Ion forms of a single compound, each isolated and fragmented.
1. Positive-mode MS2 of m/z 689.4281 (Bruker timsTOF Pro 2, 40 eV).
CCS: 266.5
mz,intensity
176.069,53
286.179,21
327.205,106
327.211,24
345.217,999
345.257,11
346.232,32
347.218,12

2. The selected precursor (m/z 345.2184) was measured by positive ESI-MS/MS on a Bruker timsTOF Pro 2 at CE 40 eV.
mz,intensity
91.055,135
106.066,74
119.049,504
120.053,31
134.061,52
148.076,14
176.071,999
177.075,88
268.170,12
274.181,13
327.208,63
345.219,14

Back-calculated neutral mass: 344.2104 from 689.4281 as [2M+H]+, 344.2111 from 345.2184 as [M+H]+.
FORMULA: C20H28N2O3
FRAGMENTS: from the [2M+H]+ precursor, 345.217 C20H29N2O3+, 327.205 C20H27N2O2+, 176.069 C10H10NO2+
SMILES: CC(=O)NCc1cccc(C(=O)N2CCC3(CCC(O)CC3)CC2)c1
